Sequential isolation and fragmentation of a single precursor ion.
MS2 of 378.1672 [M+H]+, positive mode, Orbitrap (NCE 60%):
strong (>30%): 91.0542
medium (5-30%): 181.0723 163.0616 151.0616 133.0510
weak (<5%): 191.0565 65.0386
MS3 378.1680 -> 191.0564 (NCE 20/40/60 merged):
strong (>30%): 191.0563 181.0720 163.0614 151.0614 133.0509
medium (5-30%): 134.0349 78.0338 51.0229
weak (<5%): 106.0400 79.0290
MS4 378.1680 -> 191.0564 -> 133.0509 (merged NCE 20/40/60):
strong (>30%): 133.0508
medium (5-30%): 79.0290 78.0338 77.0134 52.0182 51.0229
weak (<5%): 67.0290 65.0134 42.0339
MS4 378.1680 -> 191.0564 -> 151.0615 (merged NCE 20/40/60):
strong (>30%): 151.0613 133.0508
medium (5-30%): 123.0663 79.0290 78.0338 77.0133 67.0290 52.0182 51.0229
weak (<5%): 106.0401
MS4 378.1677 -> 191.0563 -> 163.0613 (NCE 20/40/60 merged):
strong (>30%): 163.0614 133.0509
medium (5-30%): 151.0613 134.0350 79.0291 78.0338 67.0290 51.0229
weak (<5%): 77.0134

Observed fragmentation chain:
C19H20N7O2+ -(C11H13N3)-> C8H7N4O2+ -(C2H2O2)-> C6H5N4+
C19H20N7O2+ -(C11H13N3)-> C8H7N4O2+ -(C2O)-> C6H7N4O+
C19H20N7O2+ -(C11H13N3)-> C8H7N4O2+ -(CO)-> C7H7N4O+
Question: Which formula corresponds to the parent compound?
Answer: C19H19N7O2
Question: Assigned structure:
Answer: Cc1cc(NC(=O)Cn2cnc3c(cnn3C)c2=O)n(Cc2ccccc2)n1
Question: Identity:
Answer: N-(1-benzyl-3-methyl-1H-pyrazol-5-yl)-2-{1-methyl-4-oxo-1H,4H,5H-pyrazolo[3,4-d]pyrimidin-5-yl}acetamide
